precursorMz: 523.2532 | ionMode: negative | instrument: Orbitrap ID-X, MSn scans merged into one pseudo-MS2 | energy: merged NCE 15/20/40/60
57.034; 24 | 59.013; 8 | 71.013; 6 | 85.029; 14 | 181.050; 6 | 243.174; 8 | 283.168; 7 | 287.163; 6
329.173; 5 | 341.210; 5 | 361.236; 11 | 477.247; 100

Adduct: [M+HCOO]-
Formula: C26H38O8
Smiles: C=C1CC2C(C)(CCC(=O)O)C(C(C)(C)O)CCC2(C)C2C(=O)OC(C)(C(=O)OC)C(=O)C12C
